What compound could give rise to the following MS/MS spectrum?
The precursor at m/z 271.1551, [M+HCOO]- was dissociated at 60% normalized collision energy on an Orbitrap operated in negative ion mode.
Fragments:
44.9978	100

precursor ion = C14H23O5-
formula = C13H22O3
groups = ketone, alcohol
smiles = CC1=CC(=O)CC(C)(C)C1(O)CCC(C)O
name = Dihydrovomifoliol
